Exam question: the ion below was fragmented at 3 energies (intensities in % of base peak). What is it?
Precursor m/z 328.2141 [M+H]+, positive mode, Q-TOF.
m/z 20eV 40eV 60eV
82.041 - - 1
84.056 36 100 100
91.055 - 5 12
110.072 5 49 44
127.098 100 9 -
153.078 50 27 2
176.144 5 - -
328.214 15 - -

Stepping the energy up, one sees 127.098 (C5H11N4+) lose its lead to 84.056 (C3H6N3+).
{"fragments": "153.078 C6H9N4O+; 127.098 C5H11N4+; 110.072 C5H8N3+; 91.055 C7H7+; 84.056 C3H6N3+", "formula": "C18H25N5O", "smiles": "C(C)(NC(=O)NC1CCC(c2ccccc2)CC1)c1nncn1C"}
